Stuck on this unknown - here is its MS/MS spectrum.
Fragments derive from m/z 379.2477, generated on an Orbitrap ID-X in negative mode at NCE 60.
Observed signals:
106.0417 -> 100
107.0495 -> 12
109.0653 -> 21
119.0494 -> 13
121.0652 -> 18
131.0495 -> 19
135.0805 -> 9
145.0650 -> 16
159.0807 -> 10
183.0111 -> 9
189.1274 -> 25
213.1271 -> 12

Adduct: [M-H]-
Neutral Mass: 380.2563
Precursor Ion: C22H35O5-
Fragments: 189.1274 C13H17O-, 109.0653 C7H9O-, 106.0417 C7H6O-
Formula: C22H36O5
Rdbe: 5
Class: Fatty acids and conjugates
Groups: carboxylic acid; ketone; alcohol
Smiles: CCCCC(C)CC(O)C=CC1C(O)CC(=O)C1CCCCC=CC(=O)O
Name: Limaprost
